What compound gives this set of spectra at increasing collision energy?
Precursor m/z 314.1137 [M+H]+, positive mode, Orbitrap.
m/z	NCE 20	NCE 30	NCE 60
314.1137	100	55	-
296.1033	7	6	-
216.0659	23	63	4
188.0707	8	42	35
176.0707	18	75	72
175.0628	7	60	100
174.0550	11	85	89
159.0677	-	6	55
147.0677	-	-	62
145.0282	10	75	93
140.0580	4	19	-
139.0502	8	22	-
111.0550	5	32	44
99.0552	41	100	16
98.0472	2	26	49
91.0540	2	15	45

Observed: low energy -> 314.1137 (C16H16N3O4+) base peak; high energy -> 175.0628 (C10H9NO2+) base peak.
Formula: C16H15N3O4
Smiles: Cc1cc(NC(=O)COc2cccc3c(=O)n(C)ccc23)no1
